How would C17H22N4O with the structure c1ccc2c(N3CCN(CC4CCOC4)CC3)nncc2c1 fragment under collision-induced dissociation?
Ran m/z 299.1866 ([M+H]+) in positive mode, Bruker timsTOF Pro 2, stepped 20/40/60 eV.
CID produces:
|| MZ || Abundance || label ||
|| 299.1866 || 100 || C17H23N4O+ ||
|| 198.1029 || 39 || C12H12N3+ ||
|| 191.1296 || 3 ||  ||
|| 172.0876 || 89 || C10H10N3+ ||
|| 170.0717 || 5 || C10H8N3+ ||
|| 146.0725 || 4 || C8H8N3+ ||
|| 145.0767 || 3 ||  ||
|| 131.0612 || 6 || C8H7N2+ ||
|| 129.0462 || 10 || C8H5N2+ ||
|| 128.1078 || 3 || C7H14NO+ ||
|| 116.0502 || 3 ||  ||
|| 104.0499 || 3 ||  ||
|| 102.0343 || 5 ||  ||
|| 95.0609 || 4 || C5H7N2+ ||
|| 84.0810 || 7 || C5H10N+ ||
CCS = 169.4
